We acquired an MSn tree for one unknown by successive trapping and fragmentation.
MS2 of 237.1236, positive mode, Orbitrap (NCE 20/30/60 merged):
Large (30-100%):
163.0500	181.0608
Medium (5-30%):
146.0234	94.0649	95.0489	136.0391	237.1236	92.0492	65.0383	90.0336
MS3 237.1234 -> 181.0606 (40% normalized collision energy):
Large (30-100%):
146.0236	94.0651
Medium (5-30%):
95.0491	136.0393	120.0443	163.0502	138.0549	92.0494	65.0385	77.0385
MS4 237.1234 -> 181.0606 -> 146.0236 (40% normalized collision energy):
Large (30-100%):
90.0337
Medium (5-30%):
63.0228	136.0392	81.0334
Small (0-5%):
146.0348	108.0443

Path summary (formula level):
C12H17N2O3+ -(C4H8)-> C8H9N2O3+ -(H5NO)-> C8H4NO2+
1. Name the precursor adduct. [M+H]+
2. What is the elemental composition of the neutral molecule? C12H16N2O3
3. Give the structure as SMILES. CC(C)(C)NC(=O)Nc1cccc(C(=O)O)c1
4. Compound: 3-[(tert-butylcarbamoyl)amino]benzoic acid
